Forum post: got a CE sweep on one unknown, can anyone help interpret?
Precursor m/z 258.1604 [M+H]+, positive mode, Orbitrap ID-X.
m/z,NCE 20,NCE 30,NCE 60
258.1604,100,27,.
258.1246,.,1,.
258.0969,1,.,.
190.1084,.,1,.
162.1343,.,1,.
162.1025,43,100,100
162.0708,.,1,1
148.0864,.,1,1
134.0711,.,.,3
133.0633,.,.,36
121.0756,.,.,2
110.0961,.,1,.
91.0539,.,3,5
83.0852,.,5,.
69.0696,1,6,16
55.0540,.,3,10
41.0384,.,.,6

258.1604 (C15H20N3O+) is most intense at low collision energy but is overtaken by 162.1025 (C9H12N3+) at high collision energy.
Label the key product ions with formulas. 162.1025 C9H12N3+; 133.0633 C7H7N3+; 69.0696 C5H9+; 55.0540 C4H7+
Which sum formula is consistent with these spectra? C15H19N3O
Proposed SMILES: CC(C(=O)N1c2ccncc2N2CCC1C2)C1CC1
